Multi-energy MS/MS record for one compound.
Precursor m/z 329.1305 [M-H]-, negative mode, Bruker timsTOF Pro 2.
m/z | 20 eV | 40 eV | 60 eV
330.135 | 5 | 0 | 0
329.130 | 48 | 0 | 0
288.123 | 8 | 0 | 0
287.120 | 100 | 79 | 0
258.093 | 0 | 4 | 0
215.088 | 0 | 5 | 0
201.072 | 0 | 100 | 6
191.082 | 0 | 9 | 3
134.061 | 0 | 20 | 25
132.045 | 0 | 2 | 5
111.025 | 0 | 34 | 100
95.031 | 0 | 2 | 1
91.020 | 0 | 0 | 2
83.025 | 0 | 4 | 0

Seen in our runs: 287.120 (C16H16FN2O2-) tops the low-energy scan, 111.025 (C6H4FO-) tops the high-energy scan.
1. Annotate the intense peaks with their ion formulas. 287.120 C16H16FN2O2-, 201.072 C13H10FO-, 134.061 C8H8NO-, 111.025 C6H4FO-
2. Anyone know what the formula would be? C18H19FN2O3
3. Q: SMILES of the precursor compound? CC(=O)NCC(=O)NCc1ccc(Oc2ccc(F)cc2)c(C)c1
